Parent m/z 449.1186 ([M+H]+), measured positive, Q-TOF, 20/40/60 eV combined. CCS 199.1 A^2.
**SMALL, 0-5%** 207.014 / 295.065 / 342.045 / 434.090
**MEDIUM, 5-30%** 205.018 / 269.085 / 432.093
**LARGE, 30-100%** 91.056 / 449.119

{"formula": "C24H18ClFN4O2", "groups": "amide, benzene ring, pyrazole, aryl fluoride, aryl chloride", "smiles": "NC(=O)c1cc(NC(=O)c2cn(Cc3ccccc3)nc2-c2ccc(Cl)cc2)ccc1F"}
